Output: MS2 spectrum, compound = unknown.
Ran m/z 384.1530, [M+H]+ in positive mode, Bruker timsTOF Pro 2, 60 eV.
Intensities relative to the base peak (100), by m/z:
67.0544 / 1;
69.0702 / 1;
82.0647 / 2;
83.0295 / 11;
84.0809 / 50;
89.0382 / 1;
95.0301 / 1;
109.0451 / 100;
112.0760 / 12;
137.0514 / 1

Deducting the [M+H]+ adduct from the precursor gives 384.1530 - 1.0073 = 383.1457 Da.
99 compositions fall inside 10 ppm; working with C21H19F2N3O2 (+3.1 ppm; RDBE 13).
Identify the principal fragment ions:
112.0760 C6H10NO+, loss of C15H10F2N2O
109.0451 C7H6F+, loss of C14H14FN3O2; fluorobenzyl
84.0809 C5H10N+, loss of C16H10F2N2O2; tetrahydropyridinium (piperidine type)
Substructures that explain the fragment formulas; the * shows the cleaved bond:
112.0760 *C(=O)N1CCCC(*)C1
109.0451 *Cc1ccccc1F
84.0809 *C1CCCN(*)C1
Answer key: 2-(2-fluorophenyl)-1-{3-[3-(4-fluorophenyl)-1,2,4-oxadiazol-5-yl]piperidin-1-yl}ethan-1-one (C21H19F2N3O2); SMILES O=C(Cc1ccccc1F)N1CCCC(c2nc(-c3ccc(F)cc3)no2)C1
